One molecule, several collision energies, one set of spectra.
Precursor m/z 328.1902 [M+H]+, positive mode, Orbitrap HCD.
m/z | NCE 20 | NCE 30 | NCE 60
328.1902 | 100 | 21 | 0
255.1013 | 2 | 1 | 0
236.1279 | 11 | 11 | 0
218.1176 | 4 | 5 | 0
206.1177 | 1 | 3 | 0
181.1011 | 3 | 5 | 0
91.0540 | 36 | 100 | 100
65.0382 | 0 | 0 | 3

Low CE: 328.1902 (C20H26NO3+) most intense. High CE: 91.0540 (C7H7+) most intense.
Annotated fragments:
236.1279 C13H18NO3+; 91.0540 C7H7+
Top-ranked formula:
C20H25NO3
Predicted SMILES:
OCC1CN(Cc2ccccc2)CC(COCc2ccccc2)O1
